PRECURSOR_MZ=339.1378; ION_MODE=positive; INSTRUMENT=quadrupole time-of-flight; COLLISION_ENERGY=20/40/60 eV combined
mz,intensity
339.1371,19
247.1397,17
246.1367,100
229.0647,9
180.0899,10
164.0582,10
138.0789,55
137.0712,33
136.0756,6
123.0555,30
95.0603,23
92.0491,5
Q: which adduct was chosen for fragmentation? [M+H]+. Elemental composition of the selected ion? C16H23N2O4S+. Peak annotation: 246.1367 C14H18N2O2+; 229.0647 C9H13N2O3S+; 180.0899 C9H12N2O2+; 164.0582 C8H8N2O2+; 138.0789 C7H10N2O+; 137.0712 C7H9N2O+; 136.0756 C8H10NO+; 92.0491 C6H6N+. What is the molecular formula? C16H22N2O4S. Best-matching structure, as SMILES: c1(OC)cc(NC(=O)CC2C=CCC2)ccc1NS(=O)(=O)CC.
